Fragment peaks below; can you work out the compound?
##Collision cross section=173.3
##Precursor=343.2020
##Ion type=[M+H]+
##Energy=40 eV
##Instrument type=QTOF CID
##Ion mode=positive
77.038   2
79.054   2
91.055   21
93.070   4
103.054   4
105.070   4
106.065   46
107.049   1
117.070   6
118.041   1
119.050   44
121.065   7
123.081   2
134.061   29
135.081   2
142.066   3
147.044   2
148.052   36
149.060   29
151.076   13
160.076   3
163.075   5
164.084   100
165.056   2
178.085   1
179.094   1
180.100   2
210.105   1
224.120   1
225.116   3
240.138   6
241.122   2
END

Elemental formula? C20H26N2O3
Structure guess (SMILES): c1(OC)cc(CCNC(=O)c2ccc(CN(C)C)cc2)ccc1OC
Name: N-[2-(3,4-dimethoxyphenyl)ethyl]-4-[(dimethylamino)methyl]benzamide
